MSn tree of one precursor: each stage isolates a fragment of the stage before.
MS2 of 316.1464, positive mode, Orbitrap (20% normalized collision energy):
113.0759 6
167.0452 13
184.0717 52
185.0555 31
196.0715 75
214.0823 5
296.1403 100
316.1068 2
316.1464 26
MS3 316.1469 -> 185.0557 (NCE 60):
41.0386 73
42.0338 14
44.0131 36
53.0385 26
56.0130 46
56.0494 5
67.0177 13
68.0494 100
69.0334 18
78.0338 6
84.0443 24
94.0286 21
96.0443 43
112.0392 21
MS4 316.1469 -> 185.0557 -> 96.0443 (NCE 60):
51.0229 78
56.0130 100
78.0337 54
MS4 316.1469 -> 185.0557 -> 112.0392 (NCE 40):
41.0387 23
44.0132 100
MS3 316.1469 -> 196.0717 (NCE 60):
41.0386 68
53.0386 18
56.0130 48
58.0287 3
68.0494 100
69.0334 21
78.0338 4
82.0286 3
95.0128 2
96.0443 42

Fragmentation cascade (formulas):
C14H20F2N3O3+ -(C6H10F2)-> C8H10N3O3+
{"adduct": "[M+H]+", "formula": "C14H19F2N3O3", "smiles": "O=C1NC(=O)C2CN(C(=O)NCC3CCCCC3(F)F)CC12"}
